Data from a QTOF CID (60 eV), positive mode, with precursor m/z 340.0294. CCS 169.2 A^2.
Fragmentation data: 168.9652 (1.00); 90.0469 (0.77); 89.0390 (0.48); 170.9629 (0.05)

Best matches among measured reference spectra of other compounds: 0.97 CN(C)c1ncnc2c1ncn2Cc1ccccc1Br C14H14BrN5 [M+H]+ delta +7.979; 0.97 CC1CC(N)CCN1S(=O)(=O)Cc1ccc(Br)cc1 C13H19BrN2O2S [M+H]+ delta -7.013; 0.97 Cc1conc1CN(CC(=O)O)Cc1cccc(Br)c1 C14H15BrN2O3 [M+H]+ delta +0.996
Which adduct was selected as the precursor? [M+H]+
What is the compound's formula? C13H14BrN3O3
What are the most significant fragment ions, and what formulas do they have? 168.9652 C7H6Br+; 90.0469 C7H6+; 89.0390 C7H5+
What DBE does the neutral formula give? 8
Structure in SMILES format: Cc1nonc1CN(CC(=O)O)Cc1cccc(Br)c1
